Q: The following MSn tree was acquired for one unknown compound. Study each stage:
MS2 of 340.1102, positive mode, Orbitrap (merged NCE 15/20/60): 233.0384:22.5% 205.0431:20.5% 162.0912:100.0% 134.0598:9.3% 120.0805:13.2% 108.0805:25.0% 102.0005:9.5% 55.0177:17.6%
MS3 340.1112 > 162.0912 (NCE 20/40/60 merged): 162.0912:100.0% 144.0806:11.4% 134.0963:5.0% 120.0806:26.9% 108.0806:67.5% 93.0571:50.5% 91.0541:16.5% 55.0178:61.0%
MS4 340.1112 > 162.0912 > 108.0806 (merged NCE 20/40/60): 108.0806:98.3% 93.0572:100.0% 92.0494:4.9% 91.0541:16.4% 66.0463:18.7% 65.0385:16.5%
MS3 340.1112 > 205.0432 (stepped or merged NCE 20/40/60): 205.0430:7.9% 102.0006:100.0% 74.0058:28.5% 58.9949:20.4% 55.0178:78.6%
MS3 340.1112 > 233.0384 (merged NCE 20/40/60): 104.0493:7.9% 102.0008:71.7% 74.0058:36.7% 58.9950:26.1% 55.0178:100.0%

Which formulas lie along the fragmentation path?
C18H18N3O2S+ -(C8H6N2OS)-> C10H12NO+ -(C3H2O)-> C7H10N+
C18H18N3O2S+ -(C8H9NO)-> C10H9N2OS+
C18H18N3O2S+ -(C7H9N)-> C11H9N2O2S+
Q: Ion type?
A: [M+H]+
Q: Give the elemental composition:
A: C18H17N3O2S
Q: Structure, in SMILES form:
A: Cc1ccccc1NC(=O)CCSc1nnc(-c2ccccc2)o1
